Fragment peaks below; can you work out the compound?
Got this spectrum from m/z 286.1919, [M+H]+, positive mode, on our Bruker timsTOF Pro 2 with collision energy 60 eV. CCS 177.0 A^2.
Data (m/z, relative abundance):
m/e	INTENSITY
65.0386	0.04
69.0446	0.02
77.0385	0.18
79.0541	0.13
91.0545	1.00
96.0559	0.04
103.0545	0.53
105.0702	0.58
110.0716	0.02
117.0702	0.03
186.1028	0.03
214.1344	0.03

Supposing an [M+H]+ ion, M works out to 286.1919 - 1.0073 = 285.1846 Da.
Candidates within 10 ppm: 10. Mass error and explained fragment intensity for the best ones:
C17H23N3O +1.8 ppm, 100%
C14H24FN3O2 -2.2 ppm, 76%
C7H21F2N9O +3.2 ppm, 46%
C15H28NO2P -4.0 ppm, 78%
C10H20FN9 +7.2 ppm, 100%
Explained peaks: C17H23N3O ties C10H20FN9. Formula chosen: C17H23N3O (+1.8 ppm, RDBE 8).
Here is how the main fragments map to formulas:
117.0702 C9H9+, loss of C8H15N3O
96.0559 C4H6N3+, loss of C13H18O
79.0541 C6H7+, loss of C11H17N3O
77.0385 C6H5+, loss of C11H19N3O; phenyl
Fragment-to-structure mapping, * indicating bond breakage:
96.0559 *Cn1cc(N*)cn1
79.0541 *c1ccccc1
77.0385 *c1ccccc1
Solution: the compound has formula C17H23N3O and SMILES CCn1cc(NC(=O)C(CC)(CC)c2ccccc2)cn1.
